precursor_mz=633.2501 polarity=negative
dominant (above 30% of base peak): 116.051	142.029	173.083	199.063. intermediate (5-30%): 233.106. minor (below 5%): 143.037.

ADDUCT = [2M-H]-
FORMULA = C18H15N5O
PRECURSOR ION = C36H29N10O2-
SMILES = Cc1nc(-c2cccc(NC(=O)Cc3ccc(C#N)cc3)c2)n[nH]1
NAME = 2-(4-cyanophenyl)-N-[3-(5-methyl-1H-1,2,4-triazol-3-yl)phenyl]acetamide
INSTRUMENT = Bruker timsTOF Pro 2
COLLISION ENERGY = 60 eV
CCS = 250.3
